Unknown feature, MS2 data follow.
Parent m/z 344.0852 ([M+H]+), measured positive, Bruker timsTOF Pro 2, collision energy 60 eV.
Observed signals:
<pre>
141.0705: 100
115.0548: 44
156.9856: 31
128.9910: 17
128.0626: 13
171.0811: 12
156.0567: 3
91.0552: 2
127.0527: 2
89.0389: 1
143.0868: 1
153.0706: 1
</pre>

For [M+H]+ the neutral molecule weighs 344.0852 - 1.0073 = 343.0779.
My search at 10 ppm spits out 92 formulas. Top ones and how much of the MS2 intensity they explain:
C14H12F3N3O4 -0.2 ppm, 100%
C19H15ClFNO2 +1.1 ppm, 100%
C11H13F4N3O5 -3.5 ppm, 100%
C14H16Cl2FN5 +3.6 ppm, 100%
No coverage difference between C19H15ClFNO2 and C14H12F3N3O4 was observed; formula = C19H15ClFNO2 (+1.1 ppm, RDBE 12).
So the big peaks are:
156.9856 C7H3ClFO+, loss of C12H13NO
128.9910 C6H3ClF+, loss of C13H13NO2
128.0626 C10H8+, loss of C9H8ClFNO2
We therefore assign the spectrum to COc1ccc2ccccc2c1CNC(=O)c1ccc(F)cc1Cl, a compound of formula C19H15ClFNO2.
